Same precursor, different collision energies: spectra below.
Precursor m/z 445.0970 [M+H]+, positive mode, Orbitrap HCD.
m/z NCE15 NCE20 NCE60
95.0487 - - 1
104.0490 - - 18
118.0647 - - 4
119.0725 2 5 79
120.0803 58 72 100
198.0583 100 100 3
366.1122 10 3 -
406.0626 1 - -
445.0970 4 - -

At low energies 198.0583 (C9H12NO2S+) dominates the spectrum; 120.0803 (C8H10N+) does so at high energies.
- Which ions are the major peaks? 366.1122 C21H19ClN2O2+, 198.0583 C9H12NO2S+, 120.0803 C8H10N+, 119.0725 C8H9N+
- What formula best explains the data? C22H21ClN2O4S
- Annotated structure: c1ccc(N(C(C)C(=O)Nc2cc(Cl)ccc2Oc2ccccc2)S(C)(=O)=O)cc1
- Assigned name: N-(5-chloro-2-phenoxyphenyl)-2-[(methylsulfonyl)anilino]propanamide
